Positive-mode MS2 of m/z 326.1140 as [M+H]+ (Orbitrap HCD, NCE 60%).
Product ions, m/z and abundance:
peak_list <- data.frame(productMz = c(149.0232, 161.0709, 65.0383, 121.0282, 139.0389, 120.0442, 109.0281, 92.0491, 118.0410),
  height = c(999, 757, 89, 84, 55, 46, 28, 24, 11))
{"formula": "C17H15N3O4", "groups": "amide; benzene ring; furan; pyrazole", "smiles": "Cn1nc(CNC(=O)c2ccc3c(c2)OCO3)cc1-c1ccco1"}
